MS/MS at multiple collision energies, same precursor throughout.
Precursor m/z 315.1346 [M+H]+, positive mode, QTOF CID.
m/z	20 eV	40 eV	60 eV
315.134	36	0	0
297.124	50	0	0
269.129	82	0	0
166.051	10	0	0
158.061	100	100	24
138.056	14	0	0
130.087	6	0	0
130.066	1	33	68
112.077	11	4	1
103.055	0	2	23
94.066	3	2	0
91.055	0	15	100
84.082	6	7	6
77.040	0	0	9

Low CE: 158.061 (C10H8NO+) most intense. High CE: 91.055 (C7H7+) most intense.
Composition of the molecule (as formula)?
C17H18N2O4
Structure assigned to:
1-[3-(4-methylphenyl)-1,2-oxazole-5-carbonyl]piperidine-3-carboxylic acid
Tentative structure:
C1CCC(C(=O)O)CN1C(=O)c1cc(-c2ccc(C)cc2)no1
